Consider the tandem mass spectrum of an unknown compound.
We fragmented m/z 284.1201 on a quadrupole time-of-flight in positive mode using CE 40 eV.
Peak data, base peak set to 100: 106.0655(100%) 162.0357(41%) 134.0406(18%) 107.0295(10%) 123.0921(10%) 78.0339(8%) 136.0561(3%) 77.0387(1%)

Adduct [M+H]+ -> M = 284.1201 - 1.0073 = 283.1128 Da
formula_candidates=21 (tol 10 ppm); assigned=C16H14FN3O; error=+2.6 ppm; rdbe=11
Candidate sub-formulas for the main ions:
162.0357 C9H5FNO+, loss of C7H10N2
134.0406 C8H5FN+, loss of C8H10N2O
123.0921 C7H11N2+, loss of C9H4FNO
106.0655 C7H8N+, loss of C9H7FN2O
78.0339 C5H4N+, loss of C11H11FN2O
Substructure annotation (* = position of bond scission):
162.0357 *C(=O)c1cc2c(F)cccc2[nH]1
134.0406 *c1cc2c(F)cccc2[nH]1
123.0921 *NC(C)c1ccccn1
106.0655 *C(C)c1ccccn1
ID: CC(NC(=O)c1cc2c(F)cccc2[nH]1)c1ccccn1  FORMULA: C16H14FN3O
